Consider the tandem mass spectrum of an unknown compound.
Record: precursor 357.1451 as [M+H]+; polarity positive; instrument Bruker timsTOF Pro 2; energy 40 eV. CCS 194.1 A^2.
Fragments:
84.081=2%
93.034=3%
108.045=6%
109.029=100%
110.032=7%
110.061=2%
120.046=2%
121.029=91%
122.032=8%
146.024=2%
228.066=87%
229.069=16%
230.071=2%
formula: C19H20N2O5
smiles: OC(=O)C1CCN(C(=O)c2ccc(NC(=O)c3ccc(C)o3)cc2)CC1
name: 1-[4-(5-methylfuran-2-amido)benzoyl]piperidine-4-carboxylic acid
